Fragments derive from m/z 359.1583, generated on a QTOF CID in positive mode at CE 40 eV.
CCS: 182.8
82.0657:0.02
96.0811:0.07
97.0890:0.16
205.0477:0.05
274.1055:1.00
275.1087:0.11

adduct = [M+H]+
formula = C17H21F3N2O3
groups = amide; tertiary amine; benzene ring; pyrrolidine; trifluoromethyl
smiles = O=C(NC1CC1)C1CCCN1CCOc1ccc(OC(F)(F)F)cc1
name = N-cyclopropyl-1-{2-[4-(trifluoromethoxy)phenoxy]ethyl}pyrrolidine-2-carboxamide
